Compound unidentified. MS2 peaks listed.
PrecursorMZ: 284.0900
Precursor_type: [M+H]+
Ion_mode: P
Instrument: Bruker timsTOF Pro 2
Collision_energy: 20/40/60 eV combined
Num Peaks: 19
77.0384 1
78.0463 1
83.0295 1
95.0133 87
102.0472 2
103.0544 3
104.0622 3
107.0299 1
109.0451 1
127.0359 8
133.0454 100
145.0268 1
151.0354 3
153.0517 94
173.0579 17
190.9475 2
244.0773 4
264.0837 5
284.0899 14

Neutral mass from [M+H]+: 284.0900 - 1.0073 = 283.0827 Da.
Mass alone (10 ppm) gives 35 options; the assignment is C14H12F3NO2, error +2.5 ppm, RDBE 8.
Peak-by-peak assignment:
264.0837 C14H12F2NO2+, loss of hydrogen fluoride (FH)
244.0773 C14H11FNO2+, loss of F2H2
173.0579 C9H8F3+, loss of C5H5NO2
127.0359 C7H5F2+, loss of C7H8FNO2
95.0133 C5H3O2+, loss of C9H10F3N
Record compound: N-{2-[4-(trifluoromethyl)phenyl]ethyl}furan-3-carboxamide [C14H12F3NO2] O=C(NCCc1ccc(C(F)(F)F)cc1)c1ccoc1
